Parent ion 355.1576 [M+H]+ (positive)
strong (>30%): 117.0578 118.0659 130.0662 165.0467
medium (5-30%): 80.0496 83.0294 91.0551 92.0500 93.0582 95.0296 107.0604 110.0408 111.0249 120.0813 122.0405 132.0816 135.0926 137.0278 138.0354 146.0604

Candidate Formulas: C9H20F2N10OS (-2.0 ppm), C19H19FN4O2 (+3.2 ppm), C11H20F6N4O2 (+3.6 ppm); 64 CHNOPSFCl formulas within 10 ppm
Formula: C19H19FN4O2
Precursor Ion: C19H20FN4O2+
Rdbe: 12
Smiles: CCN1C(=O)CC(CNc2nc3cc(F)ccc3o2)C1c1cccnc1
Name: (4S,5R)-1-ethyl-4-{[(5-fluoro-1,3-benzoxazol-2-yl)amino]methyl}-5-(pyridin-3-yl)pyrrolidin-2-one
Instrument: Bruker timsTOF Pro 2
Collision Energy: 60 eV
Ccs: 184.2
